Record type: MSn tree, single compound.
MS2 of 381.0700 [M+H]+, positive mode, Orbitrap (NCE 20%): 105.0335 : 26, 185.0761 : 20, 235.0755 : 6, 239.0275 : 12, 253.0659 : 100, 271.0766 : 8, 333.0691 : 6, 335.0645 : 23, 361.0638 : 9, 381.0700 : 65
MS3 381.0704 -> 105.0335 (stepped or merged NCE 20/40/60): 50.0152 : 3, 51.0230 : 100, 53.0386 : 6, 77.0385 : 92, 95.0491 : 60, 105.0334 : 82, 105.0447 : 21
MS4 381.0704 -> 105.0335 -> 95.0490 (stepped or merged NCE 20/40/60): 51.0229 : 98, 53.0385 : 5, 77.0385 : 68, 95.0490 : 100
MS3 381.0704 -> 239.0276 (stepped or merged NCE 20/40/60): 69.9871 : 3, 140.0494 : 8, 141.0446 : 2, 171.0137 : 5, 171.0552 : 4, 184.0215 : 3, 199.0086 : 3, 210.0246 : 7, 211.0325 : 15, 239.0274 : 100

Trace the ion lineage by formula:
C20H14FN2O3S+ -(C7H7FO2)-> C13H7N2OS+
Molecular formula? C20H13FN2O3S
SMILES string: c1(N2C(=O)C(=O)C(=C(O)c3ccccc3)C2c2ccccc2F)nccs1
